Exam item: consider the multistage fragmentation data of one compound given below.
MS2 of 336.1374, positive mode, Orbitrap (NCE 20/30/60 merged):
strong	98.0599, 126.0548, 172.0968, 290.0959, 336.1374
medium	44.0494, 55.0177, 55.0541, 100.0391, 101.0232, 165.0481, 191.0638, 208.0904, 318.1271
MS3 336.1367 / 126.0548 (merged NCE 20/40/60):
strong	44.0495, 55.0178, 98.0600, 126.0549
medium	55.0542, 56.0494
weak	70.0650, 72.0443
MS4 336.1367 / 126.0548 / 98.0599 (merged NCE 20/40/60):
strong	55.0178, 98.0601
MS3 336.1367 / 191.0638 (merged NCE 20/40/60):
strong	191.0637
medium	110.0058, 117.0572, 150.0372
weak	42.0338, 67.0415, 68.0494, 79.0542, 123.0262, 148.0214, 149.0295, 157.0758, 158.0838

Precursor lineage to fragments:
C16H22N3O3S+, minus C10H14N2OS gives C6H8NO2+, minus CO gives C5H8NO+
C16H22N3O3S+, minus C6H11NO3 gives C10H11N2S+
- What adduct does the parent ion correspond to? [M+H]+
- Molecular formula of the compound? C16H21N3O3S
- Proposed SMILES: CCOC(=O)CCC(=O)NCCn1nc(-c2cccs2)cc1C
